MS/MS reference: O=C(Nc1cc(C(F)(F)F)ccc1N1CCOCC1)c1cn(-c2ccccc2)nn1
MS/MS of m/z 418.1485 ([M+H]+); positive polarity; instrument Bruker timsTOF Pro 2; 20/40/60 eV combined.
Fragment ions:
418.1498: 1.000 [C20H19F3N5O2+] | 106.0656: 0.404 | 199.0484: 0.275 [C9H6F3N2+] | 213.0639: 0.221 [C10H8F3N2+] | 243.0741: 0.177 [C11H10F3N2O+] | 187.0480: 0.139 [C8H6F3N2+] | 390.1430: 0.139 | 144.0447: 0.135 | 146.0614: 0.131 | 269.0894: 0.127 | 297.0842: 0.122 | 257.0898: 0.118 [C12H12F3N2O+]
